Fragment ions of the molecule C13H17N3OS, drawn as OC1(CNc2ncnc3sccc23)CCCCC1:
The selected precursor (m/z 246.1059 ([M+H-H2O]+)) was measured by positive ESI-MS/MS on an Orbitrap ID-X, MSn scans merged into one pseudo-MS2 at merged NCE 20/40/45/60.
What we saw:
# m/e	Relative intensity
246.106	100
164.028	17
152.028	86
135.001	29
107.990	7
95.085	64
67.054	34
64.018	13
55.054	17
